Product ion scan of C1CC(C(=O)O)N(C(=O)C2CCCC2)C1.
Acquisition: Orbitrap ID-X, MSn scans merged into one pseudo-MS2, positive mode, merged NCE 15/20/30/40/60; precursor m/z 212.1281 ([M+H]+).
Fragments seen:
Mz: 41.0385 I: 73; Mz: 69.0695 I: 442; Mz: 70.0649 I: 999; Mz: 97.0645 I: 78; Mz: 116.0703 I: 605; Mz: 166.1224 I: 37; Mz: 212.1279 I: 214
